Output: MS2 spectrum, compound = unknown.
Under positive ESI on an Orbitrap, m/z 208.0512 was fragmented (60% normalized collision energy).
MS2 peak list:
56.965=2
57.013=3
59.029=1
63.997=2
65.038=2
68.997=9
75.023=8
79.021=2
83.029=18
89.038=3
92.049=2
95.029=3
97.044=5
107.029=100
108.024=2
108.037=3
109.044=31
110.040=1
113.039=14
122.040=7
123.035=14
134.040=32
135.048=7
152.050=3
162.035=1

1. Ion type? [M+H]+
2. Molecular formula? C9H6FN3O2
3. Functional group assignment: carboxylic acid, benzene ring, aryl fluoride
4. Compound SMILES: O=C(O)c1cn(-c2ccc(F)cc2)nn1
